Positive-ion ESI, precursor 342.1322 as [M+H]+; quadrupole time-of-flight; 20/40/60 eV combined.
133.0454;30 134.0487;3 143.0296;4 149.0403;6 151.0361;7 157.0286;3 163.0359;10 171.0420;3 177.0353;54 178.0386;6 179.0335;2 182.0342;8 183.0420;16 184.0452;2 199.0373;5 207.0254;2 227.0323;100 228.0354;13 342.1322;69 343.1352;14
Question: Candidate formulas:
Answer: C11H23N3O7S (-2.2 ppm), C17H18F3NO3 (+3.1 ppm), C20H23NS2 (-6.6 ppm); 59 CHNOPSFCl formulas within 10 ppm
Question: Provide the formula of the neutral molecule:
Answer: C17H18F3NO3
Question: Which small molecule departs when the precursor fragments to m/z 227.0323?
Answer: C6H13NO
Question: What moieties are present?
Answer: amide; benzene ring; trifluoromethyl
Question: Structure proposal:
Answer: c1ccc2c(c1)C=C(C(=O)NCC1CCCOC1)C(C(F)(F)F)O2
